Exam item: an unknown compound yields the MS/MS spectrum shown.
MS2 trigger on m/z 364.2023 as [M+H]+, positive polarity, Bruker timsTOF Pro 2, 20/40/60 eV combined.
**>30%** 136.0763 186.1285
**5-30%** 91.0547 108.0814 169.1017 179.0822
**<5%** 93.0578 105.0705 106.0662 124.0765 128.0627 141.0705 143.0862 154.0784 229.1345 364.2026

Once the [M+H]+ adduct is accounted for, M = 364.2023 - 1.0073 = 363.1950 Da.
Of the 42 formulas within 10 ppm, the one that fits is C22H25N3O2 (+1.0 ppm, RDBE 12).
Fragment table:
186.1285 C13H16N+, loss of C9H10N2O2
179.0822 C9H11N2O2+, loss of C13H15N
169.1017 C13H13+, loss of C9H13N3O2
136.0763 C8H10NO+, loss of C14H16N2O
108.0814 C7H10N+, loss of C15H16N2O2
93.0578 C6H7N+, loss of C16H19N2O2
91.0547 C7H7+, loss of C15H19N3O2
Matched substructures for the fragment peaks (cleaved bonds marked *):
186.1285 *N1C2C=C(c3ccccc3)CC1CC2
179.0822 *C(=O)NCc1c(C)cc(C)[nH]c1=O
169.1017 *C1C=C(c2ccccc2)CC(*)CC1
136.0763 *Cc1c(C)cc(C)[nH]c1=O
Spectrum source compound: Cc1cc(C)c(CNC(=O)N2C3C=C(c4ccccc4)CC2CC3)c(=O)[nH]1, C22H25N3O2.
